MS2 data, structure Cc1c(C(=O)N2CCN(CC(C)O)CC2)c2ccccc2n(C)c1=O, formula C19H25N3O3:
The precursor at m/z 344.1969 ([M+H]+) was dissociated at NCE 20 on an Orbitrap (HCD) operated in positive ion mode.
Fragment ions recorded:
{m=102.091 i=2 / m=127.123 i=6 / m=172.076 i=3 / m=200.071 i=27 / m=243.113 i=3 / m=269.129 i=4 / m=301.155 i=5 / m=326.187 i=5 / m=344.197 i=100}
